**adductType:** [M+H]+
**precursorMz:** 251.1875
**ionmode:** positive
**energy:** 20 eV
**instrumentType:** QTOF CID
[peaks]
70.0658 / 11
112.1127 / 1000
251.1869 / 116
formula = C13H22N4O
groups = amide; tertiary amine; pyrrolidine; pyrazole
smiles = CCCN1CCCC1C(=O)Nc1cc(C)nn1C
